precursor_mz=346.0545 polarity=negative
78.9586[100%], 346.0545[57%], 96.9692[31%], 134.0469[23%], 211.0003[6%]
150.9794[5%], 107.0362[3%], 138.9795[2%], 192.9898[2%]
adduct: [M-H]-
candidate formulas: C10H22NO6PS2 (-2.4 ppm), C15H20Cl2NO2P (+2.6 ppm), C8H13F3N5O5P (+3.3 ppm), C10H14N5O7P (-3.8 ppm); 51 CHNOPSFCl formulas within 5 ppm
formula: C10H14N5O7P
precursor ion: C10H13N5O7P-
np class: Carbohydrates > Nucleosides
smiles: P(=O)(O)(O)OCC1OC(n2cnc3c(N)ncnc32)C(O)C1O
name: 5'-adenylic acid
instrument: Orbitrap ID-X
collision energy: merged NCE 20/30/60
